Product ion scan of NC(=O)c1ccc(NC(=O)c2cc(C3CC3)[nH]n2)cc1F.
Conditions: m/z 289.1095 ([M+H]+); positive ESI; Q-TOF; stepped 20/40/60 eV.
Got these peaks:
77.039 21 C6H5+
110.040 2 C6H5FN+
135.056 100 C7H7N2O+
138.036 33 C7H5FNO+
139.019 4
164.015 3 C8H3FNO2+
272.084 6 C14H11FN3O2+
289.109 9 C14H14FN4O2+
CCS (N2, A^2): 170.6
